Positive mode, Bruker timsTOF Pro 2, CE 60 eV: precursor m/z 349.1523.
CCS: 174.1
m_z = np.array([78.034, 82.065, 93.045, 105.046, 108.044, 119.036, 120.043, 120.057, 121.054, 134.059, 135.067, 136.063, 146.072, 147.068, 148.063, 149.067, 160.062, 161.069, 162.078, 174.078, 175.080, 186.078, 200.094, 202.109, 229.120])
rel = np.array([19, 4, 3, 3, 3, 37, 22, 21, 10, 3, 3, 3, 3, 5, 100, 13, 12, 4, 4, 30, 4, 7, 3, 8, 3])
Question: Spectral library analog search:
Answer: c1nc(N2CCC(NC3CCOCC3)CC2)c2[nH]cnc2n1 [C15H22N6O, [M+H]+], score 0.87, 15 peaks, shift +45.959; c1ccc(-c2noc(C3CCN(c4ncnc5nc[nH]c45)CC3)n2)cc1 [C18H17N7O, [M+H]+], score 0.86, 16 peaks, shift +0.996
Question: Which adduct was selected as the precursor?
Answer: [M+H]+
Question: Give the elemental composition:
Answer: C17H16N8O
Question: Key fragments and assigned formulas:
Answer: 174.078 C8H8N5+; 148.063 C6H6N5+; 120.057 C6H6N3+; 120.043 C7H6NO+; 119.036 C5H3N4+
Question: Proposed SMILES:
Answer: c1ccc(-c2noc(C3CCN(c4ncnc5[nH]ncc45)CC3)n2)nc1
